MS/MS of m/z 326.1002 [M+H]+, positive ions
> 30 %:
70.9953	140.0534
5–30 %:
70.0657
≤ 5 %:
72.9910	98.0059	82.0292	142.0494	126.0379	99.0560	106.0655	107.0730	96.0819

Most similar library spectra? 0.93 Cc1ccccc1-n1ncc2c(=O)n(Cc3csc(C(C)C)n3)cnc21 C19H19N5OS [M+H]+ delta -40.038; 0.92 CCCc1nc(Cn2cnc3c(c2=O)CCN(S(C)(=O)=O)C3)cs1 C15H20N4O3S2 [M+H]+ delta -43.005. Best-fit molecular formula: C14H19N3O2S2. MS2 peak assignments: 140.0534 C7H10NS+; 98.0059 C4H4NS+; 82.0292 C4H4NO+; 70.9953 C3H3S+. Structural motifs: amide, thioether, thiazole. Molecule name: N-(3-methyl-1,2-oxazol-5-yl)-2-({[2-(propan-2-yl)-1,3-thiazol-4-yl]methyl}sulfanyl)propanamide. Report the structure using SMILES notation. Cc1cc(NC(=O)C(C)SCc2csc(C(C)C)n2)on1. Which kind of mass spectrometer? Bruker timsTOF Pro 2. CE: 60 eV. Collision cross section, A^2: 171.5.
